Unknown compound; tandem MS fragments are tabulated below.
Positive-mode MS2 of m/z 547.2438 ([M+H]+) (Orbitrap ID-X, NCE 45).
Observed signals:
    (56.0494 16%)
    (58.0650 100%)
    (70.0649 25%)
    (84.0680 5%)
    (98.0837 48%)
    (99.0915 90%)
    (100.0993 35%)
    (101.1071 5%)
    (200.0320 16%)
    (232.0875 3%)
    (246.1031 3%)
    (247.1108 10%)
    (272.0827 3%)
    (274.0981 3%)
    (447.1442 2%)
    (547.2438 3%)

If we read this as [M+H]+, the neutral should be 547.2438 - 1.0073 = 546.2365 Da.
205 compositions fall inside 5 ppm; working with C30H29F3N6O (+1.9 ppm; RDBE 18).
Consistent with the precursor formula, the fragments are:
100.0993 C5H12N2+, loss of C25H18F3N4O
99.0915 C5H11N2+, loss of C25H19F3N4O
98.0837 C5H10N2+, loss of C25H20F3N4O
70.0649 C4H8N+, loss of C26H22F3N5O
58.0650 C3H8N+, loss of C27H22F3N5O
Structural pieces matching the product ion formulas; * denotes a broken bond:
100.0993 *N1CCN(C)CC1
99.0915 *N1CCN(C)CC1
98.0837 *N1CCN(C)CC1
Structure: CCc1ccc(C(=O)Nc2cc(CN3CCN(C)CC3)cc(C(F)(F)F)c2)cc1C#Cc1cnc2ccnn2c1 (C30H29F3N6O).
